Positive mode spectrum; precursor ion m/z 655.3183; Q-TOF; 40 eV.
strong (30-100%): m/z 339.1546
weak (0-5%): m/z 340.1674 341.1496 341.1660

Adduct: [2M+Na]+
Formula: C15H20N6O2
